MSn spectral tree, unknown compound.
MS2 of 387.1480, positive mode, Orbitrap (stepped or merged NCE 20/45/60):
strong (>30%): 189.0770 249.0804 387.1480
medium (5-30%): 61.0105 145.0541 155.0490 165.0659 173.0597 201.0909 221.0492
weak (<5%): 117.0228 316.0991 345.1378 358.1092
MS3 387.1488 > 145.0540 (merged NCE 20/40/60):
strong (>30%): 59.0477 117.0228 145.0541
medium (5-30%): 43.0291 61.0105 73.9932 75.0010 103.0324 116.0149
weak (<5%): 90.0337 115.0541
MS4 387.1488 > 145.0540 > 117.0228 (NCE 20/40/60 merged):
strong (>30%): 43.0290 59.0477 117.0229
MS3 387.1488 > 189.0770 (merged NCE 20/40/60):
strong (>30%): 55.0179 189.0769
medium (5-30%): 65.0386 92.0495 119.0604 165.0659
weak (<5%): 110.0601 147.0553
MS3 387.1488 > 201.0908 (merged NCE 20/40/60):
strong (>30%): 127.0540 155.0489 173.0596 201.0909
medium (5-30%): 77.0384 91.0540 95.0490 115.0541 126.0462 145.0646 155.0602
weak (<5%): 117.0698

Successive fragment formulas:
C19H23N4O3S+ -(C15H14O3)-> C4H9N4S+ -(C2H4)-> C2H5N4S+
C19H23N4O3S+ -(C10H14O2S)-> C9H9N4O+
C19H23N4O3S+ -(C6H10N4OS)-> C13H13O2+
{"adduct": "[M+H]+", "formula": "C19H22N4O3S", "smiles": "n12nc(SCC)nc1NC1=C(C(=O)CCC1)C2c1ccc(O)c(OCC)c1"}
